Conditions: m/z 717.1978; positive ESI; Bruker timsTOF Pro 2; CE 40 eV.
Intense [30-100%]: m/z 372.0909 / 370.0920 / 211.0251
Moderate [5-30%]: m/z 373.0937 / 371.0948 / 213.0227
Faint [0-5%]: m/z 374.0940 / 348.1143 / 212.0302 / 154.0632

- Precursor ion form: [2M+Na]+
- Identify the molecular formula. C17H18ClN3O3
- Compound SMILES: Cc1nn(CC(=O)N2CCc3ccccc3C2C(=O)O)c(C)c1Cl
- Compound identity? 2-[2-(4-chloro-3,5-dimethyl-1H-pyrazol-1-yl)acetyl]-1,2,3,4-tetrahydroisoquinoline-1-carboxylic acid
